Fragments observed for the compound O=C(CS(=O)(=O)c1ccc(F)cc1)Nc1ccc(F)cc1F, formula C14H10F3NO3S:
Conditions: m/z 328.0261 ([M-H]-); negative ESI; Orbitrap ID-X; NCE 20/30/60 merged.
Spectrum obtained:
63.962   23
78.985   35
111.025   9
128.031   4
151.019   3
173.007   100
198.986   22
328.026   10
